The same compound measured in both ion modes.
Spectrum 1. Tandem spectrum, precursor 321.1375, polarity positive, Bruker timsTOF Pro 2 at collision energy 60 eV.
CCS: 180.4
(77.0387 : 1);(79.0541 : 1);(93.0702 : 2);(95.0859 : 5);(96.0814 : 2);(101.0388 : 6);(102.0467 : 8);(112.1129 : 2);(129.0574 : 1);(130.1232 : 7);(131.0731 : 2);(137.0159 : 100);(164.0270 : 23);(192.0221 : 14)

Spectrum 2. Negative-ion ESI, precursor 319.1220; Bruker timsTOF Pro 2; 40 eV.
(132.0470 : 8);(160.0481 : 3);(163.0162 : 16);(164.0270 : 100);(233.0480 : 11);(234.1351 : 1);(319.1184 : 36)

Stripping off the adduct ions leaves 320.1302 from 321.1375 as [M+H]+, 320.1293 from 319.1220 as [M-H]-.
FORMULA: C17H21ClN2O2
FRAGMENTS: from the [M+H]+ precursor, 192.0221 C10H7ClNO+; 164.0270 C9H7ClN+; 130.1232 C7H16NO+; 95.0859 C7H11+
SMILES: Cc1cc(Cl)cc2cc(C(=O)N3CCC(CO)CC3C)[nH]c12
